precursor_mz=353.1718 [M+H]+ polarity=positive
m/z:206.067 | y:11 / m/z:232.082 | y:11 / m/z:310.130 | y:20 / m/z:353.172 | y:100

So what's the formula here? C18H20N6O2. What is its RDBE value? 12. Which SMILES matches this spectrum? C(=O)(c1[nH]nc2c(=O)[nH]cnc12)N1CCN(c2cccc(C)c2C)CC1. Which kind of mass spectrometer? Orbitrap ID-X. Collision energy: 20% (normalized).
